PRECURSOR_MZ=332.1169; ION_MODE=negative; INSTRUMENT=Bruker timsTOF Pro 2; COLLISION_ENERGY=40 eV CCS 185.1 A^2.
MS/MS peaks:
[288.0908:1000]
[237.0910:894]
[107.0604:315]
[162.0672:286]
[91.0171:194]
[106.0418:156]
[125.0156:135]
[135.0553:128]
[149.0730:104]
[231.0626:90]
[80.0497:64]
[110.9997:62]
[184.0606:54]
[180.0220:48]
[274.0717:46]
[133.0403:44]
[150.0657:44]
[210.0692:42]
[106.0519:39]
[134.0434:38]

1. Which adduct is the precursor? [M-H]-
2. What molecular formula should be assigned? C17H20ClN3O2
3. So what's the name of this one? rac-(5R,7S)-N-[(4-chlorophenyl)methyl]-N,5,7-trimethyl-1H,4H,5H,7H-pyrano[3,4-c]pyrazole-3-carboxamide
4. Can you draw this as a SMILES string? CC1Cc2c(C(=O)N(C)Cc3ccc(Cl)cc3)n[nH]c2C(C)O1
